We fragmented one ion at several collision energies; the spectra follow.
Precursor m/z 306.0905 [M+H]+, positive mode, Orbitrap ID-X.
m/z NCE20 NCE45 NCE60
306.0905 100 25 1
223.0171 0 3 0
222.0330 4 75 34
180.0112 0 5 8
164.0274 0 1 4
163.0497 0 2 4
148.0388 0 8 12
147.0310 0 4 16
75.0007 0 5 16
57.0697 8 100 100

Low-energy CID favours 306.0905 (C14H16N3O3S+), whereas high-energy CID favours 57.0697 (C4H9+).
FRAGMENTS	222.0330 C9H8N3O2S+; 57.0697 C4H9+
FORMULA	C14H15N3O3S
SMILES	CC(C)(C)C(=O)Nc1nnc(-c2ccc3c(c2)OCO3)s1
